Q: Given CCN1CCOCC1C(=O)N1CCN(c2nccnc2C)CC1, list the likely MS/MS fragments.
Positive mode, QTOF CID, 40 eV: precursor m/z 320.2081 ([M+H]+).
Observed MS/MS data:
84.081 11 C5H10N+
86.097 4 C5H12N+
114.092 100 C6H12NO+
